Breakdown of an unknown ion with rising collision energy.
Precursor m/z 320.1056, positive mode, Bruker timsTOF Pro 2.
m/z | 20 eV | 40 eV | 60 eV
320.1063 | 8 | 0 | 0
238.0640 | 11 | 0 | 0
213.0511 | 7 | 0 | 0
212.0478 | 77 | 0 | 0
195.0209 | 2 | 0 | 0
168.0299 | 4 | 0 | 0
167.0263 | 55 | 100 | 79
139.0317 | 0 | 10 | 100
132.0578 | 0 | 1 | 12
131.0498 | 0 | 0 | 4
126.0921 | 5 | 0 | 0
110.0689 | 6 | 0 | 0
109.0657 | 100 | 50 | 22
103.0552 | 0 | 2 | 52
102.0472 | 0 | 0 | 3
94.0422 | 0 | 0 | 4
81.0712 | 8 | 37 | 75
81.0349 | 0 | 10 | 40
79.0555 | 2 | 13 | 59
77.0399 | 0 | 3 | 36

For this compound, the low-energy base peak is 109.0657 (C7H9O+) and the high-energy base peak is 139.0317 (C8H8Cl+).
ADDUCT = [M+H]+
FRAGMENTS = 238.0640 C12H13ClNO2+; 212.0478 C10H11ClNO2+; 167.0263 C9H8ClO+; 139.0317 C8H8Cl+; 109.0657 C7H9O+; 103.0552 C8H7+; 81.0712 C6H9+; 81.0349 C5H5O+
FORMULA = C17H18ClNO3
SMILES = CC(Cc1ccco1)NC(=O)Cc1cc(Cl)cc2c1OCC2
